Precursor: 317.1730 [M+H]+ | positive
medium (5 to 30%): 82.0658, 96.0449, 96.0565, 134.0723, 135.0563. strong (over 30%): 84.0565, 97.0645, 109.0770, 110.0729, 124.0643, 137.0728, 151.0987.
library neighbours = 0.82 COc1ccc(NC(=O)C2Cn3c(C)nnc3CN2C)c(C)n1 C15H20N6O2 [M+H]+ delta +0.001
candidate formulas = C15H20N6O2 (+3.0 ppm), C19H24O4 (-5.5 ppm), C8H25FN8S2 (+9.4 ppm); 34 CHNOPSFCl formulas within 10 ppm
formula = C15H20N6O2
fragments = 151.0987 C7H11N4+, 137.0728 C7H9N2O+, 110.0729 C5H8N3+, 109.0770 C6H9N2+, 84.0565 C3H6N3+
smiles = c12nnc(C)n1CC(C(=O)N(C)c1ccc(OC)nc1)N(C)C2
name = N-(6-methoxypyridin-3-yl)-N,3,7-trimethyl-5H,6H,7H,8H-[1,2,4]triazolo[4,3-a]pyrazine-6-carboxamide
instrument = Bruker timsTOF Pro 2
collision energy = 60 eV
ccs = 175.6
